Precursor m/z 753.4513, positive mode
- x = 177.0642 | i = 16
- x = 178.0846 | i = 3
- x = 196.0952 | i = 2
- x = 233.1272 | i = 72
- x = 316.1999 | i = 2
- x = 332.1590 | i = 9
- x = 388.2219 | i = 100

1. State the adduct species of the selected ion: [2M+Na]+
2. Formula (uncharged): C19H31N3O4
3. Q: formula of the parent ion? C38H62N6NaO8+
4. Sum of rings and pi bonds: 6
5. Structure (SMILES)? CC(C)c1cc(C(=O)N(CCC(=O)O)C2CCOCC2)nn1C(C)(C)C
6. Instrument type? Bruker timsTOF Pro 2
7. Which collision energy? 60 eV
8. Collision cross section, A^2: 273.4
